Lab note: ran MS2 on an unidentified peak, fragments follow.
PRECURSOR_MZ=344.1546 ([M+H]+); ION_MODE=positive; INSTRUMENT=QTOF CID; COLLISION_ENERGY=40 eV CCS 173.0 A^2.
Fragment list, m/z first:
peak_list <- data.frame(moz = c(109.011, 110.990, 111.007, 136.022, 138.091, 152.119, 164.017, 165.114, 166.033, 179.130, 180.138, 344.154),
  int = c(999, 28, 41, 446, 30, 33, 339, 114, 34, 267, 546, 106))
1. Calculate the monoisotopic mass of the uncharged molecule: 343.1467
2. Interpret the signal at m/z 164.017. C8H6NOS+
3. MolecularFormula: C17H21N5OS
4. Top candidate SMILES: CC(C)(C)c1nnc2n1CCN(Cc1coc(-c3cccs3)n1)C2
5. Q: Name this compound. 4-({3-tert-butyl-5H,6H,7H,8H-[1,2,4]triazolo[4,3-a]pyrazin-7-yl}methyl)-2-(thiophen-2-yl)-1,3-oxazole
